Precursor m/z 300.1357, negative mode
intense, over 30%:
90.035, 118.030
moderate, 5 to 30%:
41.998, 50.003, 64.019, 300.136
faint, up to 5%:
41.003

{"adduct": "[M-H]-", "candidate_formulas": "C16H19N3O3 (+1.1 ppm), C14H21F2N3S (+1.8 ppm), C11H22F3N3OS (-2.0 ppm), C8H23N5O5S (+3.3 ppm), C14H24NO4P (-4.4 ppm); 16 CHNOPSFCl formulas within 5 ppm", "formula": "C16H19N3O3", "fragments": "90.035 C6H4N-; 64.019 C4H2N-; 50.003 C3N-; 41.998 CNO-; 41.003 C2HO-", "diagnostic_ions": "41.998 = cyanate", "smiles": "CC1(C)CC(NC(=O)c2cc(-c3ccccc3O)n[nH]2)CO1", "instrument": "Orbitrap ID-X, MSn scans merged into one pseudo-MS2", "collision_energy": "merged NCE 20/40/45/60"}
